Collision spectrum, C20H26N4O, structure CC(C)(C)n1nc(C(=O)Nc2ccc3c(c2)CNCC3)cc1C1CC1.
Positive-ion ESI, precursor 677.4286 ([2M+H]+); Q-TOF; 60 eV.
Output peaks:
> (135.056, 25.0) C7H7N2O+
> (149.108, 20.1) C9H13N2+
> (176.082, 3.0) C9H10N3O+
> (191.118, 3.5) C11H15N2O+
> (254.130, 19.1) C15H16N3O+
> (265.146, 2.2) C16H17N4+
> (266.129, 2.1) C16H16N3O+
> (283.156, 100.0) C16H19N4O+
> (339.218, 22.9) C20H27N4O+
CCS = 277.9
